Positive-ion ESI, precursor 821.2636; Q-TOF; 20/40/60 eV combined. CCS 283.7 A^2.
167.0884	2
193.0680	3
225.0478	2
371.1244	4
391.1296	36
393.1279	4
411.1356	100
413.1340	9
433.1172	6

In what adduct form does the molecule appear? [2M+H]+
Mass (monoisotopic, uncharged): 410.1276
Assigned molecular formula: C20H21F3N2O2S
Record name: N-[4-acetamido-2-(trifluoromethyl)phenyl]-4H,5H,6H,7H,8H,9H-cycloocta[b]thiophene-2-carboxamide
In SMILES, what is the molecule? FC(F)(F)c1cc(NC(C)=O)ccc1NC(=O)c1cc2c(s1)CCCCCC2
